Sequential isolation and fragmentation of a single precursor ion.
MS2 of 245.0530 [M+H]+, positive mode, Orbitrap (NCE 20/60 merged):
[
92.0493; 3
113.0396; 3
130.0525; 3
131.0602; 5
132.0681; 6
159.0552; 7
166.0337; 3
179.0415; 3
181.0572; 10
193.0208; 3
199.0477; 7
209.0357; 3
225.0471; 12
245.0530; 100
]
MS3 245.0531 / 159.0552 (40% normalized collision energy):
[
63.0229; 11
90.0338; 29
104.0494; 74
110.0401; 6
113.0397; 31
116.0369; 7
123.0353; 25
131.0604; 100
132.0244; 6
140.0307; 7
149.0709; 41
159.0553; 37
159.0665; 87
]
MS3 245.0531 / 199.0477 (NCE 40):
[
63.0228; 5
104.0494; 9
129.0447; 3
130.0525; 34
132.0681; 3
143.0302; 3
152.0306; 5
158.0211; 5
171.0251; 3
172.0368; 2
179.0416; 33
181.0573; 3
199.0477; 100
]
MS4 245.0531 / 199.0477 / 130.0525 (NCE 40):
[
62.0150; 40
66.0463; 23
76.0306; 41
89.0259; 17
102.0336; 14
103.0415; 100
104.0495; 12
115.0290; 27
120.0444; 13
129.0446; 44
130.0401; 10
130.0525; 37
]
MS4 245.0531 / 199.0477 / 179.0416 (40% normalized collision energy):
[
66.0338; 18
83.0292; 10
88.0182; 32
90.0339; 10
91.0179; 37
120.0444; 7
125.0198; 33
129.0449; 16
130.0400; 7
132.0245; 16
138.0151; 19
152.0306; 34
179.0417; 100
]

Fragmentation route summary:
C10H8F3N2O2+, minus CHF3O gives C9H7N2O+
C10H8F3N2O2+, minus CH2O2 gives C9H6F3N2+, minus CF3 gives C8H6N2+
C10H8F3N2O2+, minus CH2O2 gives C9H6F3N2+, minus FH gives C9H5F2N2+
Question: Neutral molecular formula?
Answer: C10H7F3N2O2
Question: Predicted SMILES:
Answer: Cn1c(C(F)(F)F)nc2cc(C(=O)O)ccc21
